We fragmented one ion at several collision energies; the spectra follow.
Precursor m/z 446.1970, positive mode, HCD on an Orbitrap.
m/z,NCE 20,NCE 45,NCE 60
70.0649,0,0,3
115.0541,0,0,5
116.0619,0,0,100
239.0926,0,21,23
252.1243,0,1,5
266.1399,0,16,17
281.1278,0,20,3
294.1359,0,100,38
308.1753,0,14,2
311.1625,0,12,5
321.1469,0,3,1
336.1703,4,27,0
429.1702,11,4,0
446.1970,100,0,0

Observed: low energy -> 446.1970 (C20H28N7O3S+) base peak; high energy -> 116.0619 (C9H8+) base peak.
Question: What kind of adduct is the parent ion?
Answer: [M+H]+
Question: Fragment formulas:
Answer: 429.1702 C20H25N6O3S+; 311.1625 C16H19N6O+; 294.1359 C16H16N5O+; 266.1399 C15H16N5+; 239.0926 C13H11N4O+; 116.0619 C9H8+
Question: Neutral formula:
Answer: C20H27N7O3S
Question: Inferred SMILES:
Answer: CCS(=O)(=O)N1CCN(c2ccc(Nc3ncc(C(N)=O)c(NC4CC4)n3)cc2)CC1
Question: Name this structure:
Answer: Cerdulatinib
